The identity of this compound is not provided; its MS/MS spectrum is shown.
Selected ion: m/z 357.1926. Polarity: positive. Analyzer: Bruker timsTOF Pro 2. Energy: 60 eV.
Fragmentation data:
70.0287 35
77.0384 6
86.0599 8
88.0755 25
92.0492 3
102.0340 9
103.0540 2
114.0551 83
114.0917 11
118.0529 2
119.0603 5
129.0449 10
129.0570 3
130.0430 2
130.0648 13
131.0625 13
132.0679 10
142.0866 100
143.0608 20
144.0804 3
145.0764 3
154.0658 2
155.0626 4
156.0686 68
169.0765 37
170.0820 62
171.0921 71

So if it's [M+H]+, the molecule itself is 357.1926 - 1.0073 = 356.1853 Da.
Only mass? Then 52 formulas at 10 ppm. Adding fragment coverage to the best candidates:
C12H24N10OS -0.6 ppm, 93%
C19H24N4O3 +1.4 ppm, 100%
C13H25N8O2P +4.3 ppm, 93%
Going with C19H24N4O3 here - most fragments fit it, +1.4 ppm off, RDBE 10.
Interpreting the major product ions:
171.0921 C11H11N2+, loss of C8H14N2O3
170.0820 C8H12NO3+, loss of C11H13N3
169.0765 C11H9N2+, loss of C8H16N2O3
156.0686 C10H8N2+, loss of C9H17N2O3
142.0866 C7H12NO2+, loss of C12H13N3O
114.0551 C5H8NO2+, loss of C14H17N3O
70.0287 C3H4NO+, loss of C16H21N3O2
Rough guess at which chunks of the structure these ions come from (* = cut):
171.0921 *Cc1nc2ccccc2n1C1CC1
170.0820 *C(=O)CCC(=O)N1CCOCC1
169.0765 *Cc1nc2ccccc2n1C1CC1
156.0686 *c1nc2ccccc2n1C1CC1
The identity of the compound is O=C(CCC(=O)N1CCOCC1)NCc1nc2ccccc2n1C1CC1, formula C19H24N4O3.
